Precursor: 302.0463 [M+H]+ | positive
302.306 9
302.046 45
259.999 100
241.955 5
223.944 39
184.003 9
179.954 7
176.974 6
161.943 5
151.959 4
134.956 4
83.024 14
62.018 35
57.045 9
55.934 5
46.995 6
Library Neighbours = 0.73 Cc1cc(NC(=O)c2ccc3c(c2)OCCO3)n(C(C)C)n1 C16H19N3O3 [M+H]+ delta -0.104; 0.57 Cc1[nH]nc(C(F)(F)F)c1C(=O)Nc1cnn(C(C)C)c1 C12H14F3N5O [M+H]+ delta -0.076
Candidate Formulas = C8H8FN7O3S (-1.0 ppm), C12H13Cl2N3O2 (+1.8 ppm), C12H9F2NO6 (-2.6 ppm); 25 CHNOPSFCl formulas within 5 ppm
Formula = C12H13Cl2N3O2
Precursor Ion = C12H14Cl2N3O2+
Smiles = Cc1n[nH]c(=O)n1-c1cc(OC(C)C)c(Cl)cc1Cl
Instrument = Orbitrap ID-X
Collision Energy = merged NCE 20/30/60
